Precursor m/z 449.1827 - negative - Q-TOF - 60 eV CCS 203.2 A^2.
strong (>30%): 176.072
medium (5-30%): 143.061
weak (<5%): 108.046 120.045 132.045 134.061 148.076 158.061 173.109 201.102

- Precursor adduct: [M+HCOO]-
- Formula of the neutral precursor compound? C23H24N4O3
- Connectivity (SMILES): c1cc(-n2ccnc2)ccc1C(C)NC(=O)COc1cccc(N2CCCC2=O)c1
